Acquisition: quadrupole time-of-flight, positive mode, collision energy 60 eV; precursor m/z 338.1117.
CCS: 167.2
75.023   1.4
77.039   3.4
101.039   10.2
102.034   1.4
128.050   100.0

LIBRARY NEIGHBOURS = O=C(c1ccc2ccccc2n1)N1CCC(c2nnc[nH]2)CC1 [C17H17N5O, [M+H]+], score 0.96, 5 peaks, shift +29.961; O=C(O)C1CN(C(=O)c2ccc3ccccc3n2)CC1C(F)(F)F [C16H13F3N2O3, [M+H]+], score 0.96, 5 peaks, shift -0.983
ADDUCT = [M+H]+
CANDIDATE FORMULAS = C16H14F3N3O2 (+1.8 ppm), C10H19N5O6S (-3.5 ppm), C8H18F3N5O4S (+3.7 ppm), C12H21Cl2N5O2 (-8.3 ppm), C14H13F6N3 (+9.1 ppm); 71 CHNOPSFCl formulas within 10 ppm
FORMULA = C16H14F3N3O2
DIAGNOSTIC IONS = 77.039 = phenyl
SMILES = NC(=O)C1CN(C(=O)c2ccc3ccccc3n2)CC1C(F)(F)F
